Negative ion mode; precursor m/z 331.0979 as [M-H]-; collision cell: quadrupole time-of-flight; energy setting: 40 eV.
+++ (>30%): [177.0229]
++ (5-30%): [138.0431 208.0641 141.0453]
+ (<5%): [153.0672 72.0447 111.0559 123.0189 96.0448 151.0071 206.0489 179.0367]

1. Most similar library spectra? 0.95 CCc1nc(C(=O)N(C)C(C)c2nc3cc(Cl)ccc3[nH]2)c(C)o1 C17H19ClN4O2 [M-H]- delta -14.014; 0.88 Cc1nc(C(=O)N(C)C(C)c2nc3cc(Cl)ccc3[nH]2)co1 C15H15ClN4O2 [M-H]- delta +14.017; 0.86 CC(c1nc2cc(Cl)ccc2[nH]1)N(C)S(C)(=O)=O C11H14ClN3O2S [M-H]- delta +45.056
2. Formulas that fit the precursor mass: C16H17ClN4O2 (+3.5 ppm), C15H17N4O3P (+4.1 ppm), C11H17ClF4N4O (+7.5 ppm); 81 CHNOPSFCl formulas within 10 ppm
3. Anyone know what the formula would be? C16H17ClN4O2
4. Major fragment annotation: 208.0641 C10H11ClN3-, 177.0229 C9H6ClN2-, 153.0672 C7H9N2O2-, 141.0453 C9H5N2-
5. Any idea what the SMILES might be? Cc1nc(C(=O)N(C)C(C)c2nc3cc(Cl)ccc3[nH]2)c(C)o1
